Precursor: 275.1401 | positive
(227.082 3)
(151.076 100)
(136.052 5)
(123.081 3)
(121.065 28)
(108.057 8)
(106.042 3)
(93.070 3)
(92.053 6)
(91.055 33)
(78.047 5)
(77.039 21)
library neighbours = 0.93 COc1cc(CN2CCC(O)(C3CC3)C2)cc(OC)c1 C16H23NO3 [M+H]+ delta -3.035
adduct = [M+H]+
candidate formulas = C12H19FN2O4 (-0.2 ppm), C14H23ClO3 (-2.7 ppm), C15H18N2O3 (+3.9 ppm), C15H18F4 (-6.0 ppm), C8H15FN8O2 (+9.6 ppm); 19 CHNOPSFCl formulas within 10 ppm
formula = C15H18N2O3
precursor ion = C15H19N2O3+
fragments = 151.076 C9H11O2+, 136.052 C8H8O2+, 121.065 C8H9O+, 108.057 C7H8O+, 91.055 C7H7+, 78.047 C6H6+, 77.039 C6H5+
diagnostic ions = 91.055 = benzyl/tropylium, 77.039 = phenyl
rdbe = 8
smiles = COc1cc(CNc2ncccc2CO)cc(OC)c1
instrument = Bruker timsTOF Pro 2
collision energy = 40 eV
